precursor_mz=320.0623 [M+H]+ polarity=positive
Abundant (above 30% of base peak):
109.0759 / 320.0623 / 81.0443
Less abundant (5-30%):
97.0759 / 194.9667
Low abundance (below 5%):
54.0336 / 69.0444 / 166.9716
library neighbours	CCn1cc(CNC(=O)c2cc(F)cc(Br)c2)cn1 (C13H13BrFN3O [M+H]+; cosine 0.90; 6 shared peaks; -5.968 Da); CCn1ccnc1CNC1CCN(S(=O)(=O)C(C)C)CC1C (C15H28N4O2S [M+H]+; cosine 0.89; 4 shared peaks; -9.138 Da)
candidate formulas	C12H9N5O6 (-0.8 ppm), C15H14ClN3OS (+1.3 ppm), C13H16ClFNO3P (+3.1 ppm), C20H11ClFN (-4.3 ppm), C14H19Cl2NOS (-4.4 ppm); 35 CHNOPSFCl formulas within 5 ppm
formula	C15H14ClN3OS
precursor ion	C15H15ClN3OS+
smiles	CCn1cc(CNC(=O)c2sc3ccccc3c2Cl)cn1
instrument	Orbitrap ID-X
collision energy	stepped or merged NCE 20/30/60
